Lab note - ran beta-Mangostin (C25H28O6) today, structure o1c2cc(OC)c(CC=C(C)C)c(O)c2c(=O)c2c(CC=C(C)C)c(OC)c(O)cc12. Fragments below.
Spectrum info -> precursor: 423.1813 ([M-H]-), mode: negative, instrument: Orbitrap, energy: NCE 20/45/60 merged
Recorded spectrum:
283.0236 4 C15H7O6-
295.0233 22
307.0233 29
333.0754 4 C20H13O5-
350.0777 3
353.1012 21 C20H17O6-
365.1010 35
375.1221 3 C23H19O5-
391.1530 10 C24H23O5-
393.1323 11 C23H21O6-
408.1557 5 C24H24O6-
423.1794 100 C25H27O6-
